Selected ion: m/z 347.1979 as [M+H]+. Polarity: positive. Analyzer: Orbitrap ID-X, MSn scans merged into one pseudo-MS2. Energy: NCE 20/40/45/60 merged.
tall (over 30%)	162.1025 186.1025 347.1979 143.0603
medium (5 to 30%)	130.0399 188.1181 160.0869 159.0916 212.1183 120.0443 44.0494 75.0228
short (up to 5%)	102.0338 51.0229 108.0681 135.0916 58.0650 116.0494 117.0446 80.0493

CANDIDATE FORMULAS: C20H22N6 (+0.1 ppm), C17H31O5P (-0.8 ppm), C14H29F3N2O2S (+1.3 ppm), C19H26N2O4 (+3.9 ppm); 19 CHNOPSFCl formulas within 5 ppm
FORMULA: C20H22N6
FRAGMENTS: 212.1183 C13H14N3+; 188.1181 C11H14N3+; 186.1025 C11H12N3+; 162.1025 C9H12N3+; 160.0869 C9H10N3+; 159.0916 C10H11N2+; 143.0603 C9H7N2+; 130.0399 C7H4N3+
RDBE: 13
GROUPS: benzene ring, piperazine
SMILES: Cc1nc2ccccc2nc1N1CCN(c2ccc(C3CC3)nn2)CC1
